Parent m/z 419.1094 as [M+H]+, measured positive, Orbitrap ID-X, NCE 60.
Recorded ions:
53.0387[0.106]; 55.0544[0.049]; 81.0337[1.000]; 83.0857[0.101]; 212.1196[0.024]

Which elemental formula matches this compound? C20H22N2O4S2. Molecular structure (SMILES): CS(=O)(=O)c1ccc2nc(N(Cc3ccco3)C(=O)C3CCCCC3)sc2c1.
